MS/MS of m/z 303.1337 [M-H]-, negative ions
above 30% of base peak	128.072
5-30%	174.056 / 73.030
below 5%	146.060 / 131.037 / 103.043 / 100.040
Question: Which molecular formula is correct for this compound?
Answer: C16H20N2O4
Question: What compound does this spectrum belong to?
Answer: 2-[N-cyclopropyl-2-(4-acetamidophenyl)acetamido]propanoic acid
Question: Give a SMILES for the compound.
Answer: CC(=O)Nc1ccc(CC(=O)N(C2CC2)C(C)C(=O)O)cc1
Question: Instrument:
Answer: Bruker timsTOF Pro 2
Question: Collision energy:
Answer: 40 eV
Question: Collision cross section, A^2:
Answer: 177.8
